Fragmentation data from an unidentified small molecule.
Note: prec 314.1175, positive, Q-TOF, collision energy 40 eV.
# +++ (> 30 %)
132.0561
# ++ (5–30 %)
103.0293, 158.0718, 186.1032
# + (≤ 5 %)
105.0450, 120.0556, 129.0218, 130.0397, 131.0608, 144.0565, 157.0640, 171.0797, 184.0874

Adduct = [M+H]+
Neutral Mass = 313.1094
Precursor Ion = C16H17ClN5+
Fragments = 186.1032 C11H12N3+, 158.0718 C9H8N3+, 132.0561 C7H6N3+
Formula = C16H16ClN5
Rdbe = 11
Groups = aniline nitrogen, nitrile, pyridine, piperidine, aryl chloride
Smiles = N#Cc1ccc(N2CCC(Nc3ccc(Cl)cn3)CC2)nc1
